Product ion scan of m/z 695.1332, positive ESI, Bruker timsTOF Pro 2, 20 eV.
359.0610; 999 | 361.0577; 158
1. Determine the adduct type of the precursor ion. [2M+Na]+
2. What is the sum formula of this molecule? C14H16N4O2S2
